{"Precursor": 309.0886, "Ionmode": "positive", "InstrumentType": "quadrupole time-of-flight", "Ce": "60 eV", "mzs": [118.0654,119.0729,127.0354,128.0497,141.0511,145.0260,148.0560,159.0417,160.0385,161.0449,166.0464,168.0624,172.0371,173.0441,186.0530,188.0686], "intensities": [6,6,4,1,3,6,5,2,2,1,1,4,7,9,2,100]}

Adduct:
[M+H]+
Neutral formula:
C12H15F3N2O2S
Output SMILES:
N1(S(C)(=O)=O)CCN(c2cccc(C(F)(F)F)c2)CC1
